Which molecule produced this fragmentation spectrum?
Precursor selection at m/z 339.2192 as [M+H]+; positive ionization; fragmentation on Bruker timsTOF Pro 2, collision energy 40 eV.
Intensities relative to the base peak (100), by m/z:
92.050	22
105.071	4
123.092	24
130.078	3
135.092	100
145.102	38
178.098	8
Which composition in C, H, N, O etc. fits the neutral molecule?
C20H26N4O
Which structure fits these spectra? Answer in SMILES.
c12cc(C)ccc1CCCC2NC(=O)NCc1cccnc1N(C)C
